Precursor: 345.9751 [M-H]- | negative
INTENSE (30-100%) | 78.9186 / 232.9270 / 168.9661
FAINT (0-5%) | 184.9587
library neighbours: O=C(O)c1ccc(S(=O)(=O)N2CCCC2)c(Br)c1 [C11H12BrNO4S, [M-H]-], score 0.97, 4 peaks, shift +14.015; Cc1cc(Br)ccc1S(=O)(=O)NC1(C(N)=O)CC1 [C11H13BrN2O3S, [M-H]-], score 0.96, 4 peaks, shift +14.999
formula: C12H14BrNO4S
fragments: 232.9270 C7H6BrO2S-; 168.9661 C7H6Br-; 78.9186 Br-
smiles: Cc1ccc(Br)cc1S(=O)(=O)N1CCCC1C(=O)O
instrument: Bruker timsTOF Pro 2
collision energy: 40 eV
ccs: 232.6
